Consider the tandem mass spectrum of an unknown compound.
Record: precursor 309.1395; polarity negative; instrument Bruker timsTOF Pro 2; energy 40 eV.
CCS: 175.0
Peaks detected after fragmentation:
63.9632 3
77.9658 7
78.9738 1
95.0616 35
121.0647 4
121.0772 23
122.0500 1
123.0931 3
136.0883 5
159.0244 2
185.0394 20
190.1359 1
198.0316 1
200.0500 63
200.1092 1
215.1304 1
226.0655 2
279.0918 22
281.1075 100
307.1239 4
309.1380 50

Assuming [M-H]-, what neutral mass results? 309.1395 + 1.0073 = 310.1468 Da.
We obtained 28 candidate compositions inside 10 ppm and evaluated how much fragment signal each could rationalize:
C14H22N4O2S +1.4 ppm, 99%
C11H23FN4O3S -2.3 ppm, 99%
C12H27N2O3PS -3.9 ppm, 97%
Fragment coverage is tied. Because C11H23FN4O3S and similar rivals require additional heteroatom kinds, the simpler C14H22N4O2S is chosen (+1.4 ppm; RDBE 6).
Explained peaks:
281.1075 C12H17N4O2S-, loss of ethylene (C2H4)
279.0918 C12H15N4O2S-, loss of C2H6
200.0500 C7H10N3O2S-, loss of C7H11N
185.0394 C7H9N2O2S-, loss of C7H12N2
121.0772 C7H9N2-, loss of C7H12N2O2S
95.0616 C5H7N2-, loss of C9H14N2O2S
77.9658 NO2S-, loss of C14H21N3
Bond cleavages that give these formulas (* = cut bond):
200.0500 *NS(=O)(=O)c1cc(C2CC2)nn1C
185.0394 *S(=O)(=O)c1cc(C2CC2)nn1C
121.0772 *c1cc(C2CC2)nn1C
77.9658 *NS(*)(=O)=O
Confirmed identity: N-{5-azaspiro[3.4]octan-8-yl}-3-cyclopropyl-1-methyl-1H-pyrazole-5-sulfonamide, C14H22N4O2S, Cn1nc(C2CC2)cc1S(=O)(=O)NC1CCNC12CCC2
